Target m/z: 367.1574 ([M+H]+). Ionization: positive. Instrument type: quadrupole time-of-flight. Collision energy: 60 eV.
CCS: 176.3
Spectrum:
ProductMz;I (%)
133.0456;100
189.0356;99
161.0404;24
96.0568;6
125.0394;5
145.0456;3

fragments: 189.0356 C11H6FO2+, 161.0404 C10H6FO+, 145.0456 C10H6F+, 133.0456 C9H6F+
formula: C20H19FN4O2
smiles: O=C(c1occc1-c1ccc(F)cc1)N1CCC(Nc2cccnn2)CC1
